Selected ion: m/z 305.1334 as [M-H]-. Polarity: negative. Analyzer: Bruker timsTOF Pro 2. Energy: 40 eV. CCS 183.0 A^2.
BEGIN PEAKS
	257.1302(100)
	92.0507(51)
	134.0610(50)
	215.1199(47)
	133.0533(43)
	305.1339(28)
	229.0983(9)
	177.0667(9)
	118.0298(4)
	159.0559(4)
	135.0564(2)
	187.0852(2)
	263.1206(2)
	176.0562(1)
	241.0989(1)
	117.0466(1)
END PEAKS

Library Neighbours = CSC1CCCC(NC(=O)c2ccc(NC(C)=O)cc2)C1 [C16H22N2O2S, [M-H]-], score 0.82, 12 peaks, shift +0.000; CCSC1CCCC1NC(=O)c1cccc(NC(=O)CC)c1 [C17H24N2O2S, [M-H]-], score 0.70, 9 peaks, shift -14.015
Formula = C16H22N2O2S
Smiles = CSC1CCCCC1NC(=O)c1ccc(NC(C)=O)cc1
Name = 4-acetamido-N-[2-(methylsulfanyl)cyclohexyl]benzamide
